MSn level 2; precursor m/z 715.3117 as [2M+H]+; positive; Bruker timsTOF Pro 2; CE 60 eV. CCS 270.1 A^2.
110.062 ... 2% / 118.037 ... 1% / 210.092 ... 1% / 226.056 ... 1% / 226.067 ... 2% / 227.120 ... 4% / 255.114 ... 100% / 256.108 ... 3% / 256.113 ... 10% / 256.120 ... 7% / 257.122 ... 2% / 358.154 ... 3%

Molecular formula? C19H23N3O2S. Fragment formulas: 256.108 C14H14N3O2+, 255.114 C15H15N2O2+. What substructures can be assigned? amide, nitrile, thioether, benzene ring. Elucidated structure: Cc1c(NC(=O)C2(C#N)CCCC2)cccc1C(=O)N1CCSCC1.
